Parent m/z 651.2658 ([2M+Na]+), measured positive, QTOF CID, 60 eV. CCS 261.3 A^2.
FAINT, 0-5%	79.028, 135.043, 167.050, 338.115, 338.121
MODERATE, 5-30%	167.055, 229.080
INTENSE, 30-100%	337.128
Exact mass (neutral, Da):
314.1379
Which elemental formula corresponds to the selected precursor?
C32H36N8NaO6+
Can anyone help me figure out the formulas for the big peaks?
337.128 C16H18N4NaO3+
Assignment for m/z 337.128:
C16H18N4NaO3+
Molecular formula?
C16H18N4O3
Count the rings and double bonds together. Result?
10
Substructure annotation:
carboxylic acid; amide; benzene ring
Elucidated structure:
Cc1ccc(C2CC2C(=O)Nc2ncn(CC(=O)O)n2)cc1C
